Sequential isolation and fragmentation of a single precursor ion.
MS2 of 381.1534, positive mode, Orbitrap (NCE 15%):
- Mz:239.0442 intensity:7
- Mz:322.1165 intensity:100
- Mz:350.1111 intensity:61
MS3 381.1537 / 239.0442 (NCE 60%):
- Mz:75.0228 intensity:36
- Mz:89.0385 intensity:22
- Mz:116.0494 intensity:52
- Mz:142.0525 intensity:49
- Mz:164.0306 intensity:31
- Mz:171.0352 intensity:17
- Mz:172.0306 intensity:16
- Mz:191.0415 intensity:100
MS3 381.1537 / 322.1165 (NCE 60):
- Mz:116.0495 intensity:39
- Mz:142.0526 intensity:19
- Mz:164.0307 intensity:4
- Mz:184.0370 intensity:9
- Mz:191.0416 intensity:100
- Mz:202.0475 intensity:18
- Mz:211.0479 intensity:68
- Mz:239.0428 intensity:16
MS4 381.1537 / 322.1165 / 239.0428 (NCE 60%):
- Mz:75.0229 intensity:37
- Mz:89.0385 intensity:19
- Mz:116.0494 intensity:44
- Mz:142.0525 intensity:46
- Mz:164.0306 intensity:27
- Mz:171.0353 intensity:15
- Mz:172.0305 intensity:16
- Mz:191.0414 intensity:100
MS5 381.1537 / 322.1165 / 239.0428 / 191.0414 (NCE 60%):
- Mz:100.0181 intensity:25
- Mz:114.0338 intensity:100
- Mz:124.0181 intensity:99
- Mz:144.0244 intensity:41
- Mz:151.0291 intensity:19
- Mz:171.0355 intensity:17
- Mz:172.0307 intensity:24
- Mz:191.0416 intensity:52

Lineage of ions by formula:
C18H20F3N4O2+, minus C7H14N2O gives C11H6F3N2O+
C18H20F3N4O2+, minus C2H5NO gives C16H15F3N3O+, minus C5H9N gives C11H6F3N2O+, minus CHFO gives C10H5F2N2+
Question: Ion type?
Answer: [M+H]+
Question: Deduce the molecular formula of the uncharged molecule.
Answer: C18H19F3N4O2
Question: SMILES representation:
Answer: CNC(=O)C1(NC(=O)c2cccc(-n3nccc3C(F)(F)F)c2)CCCC1
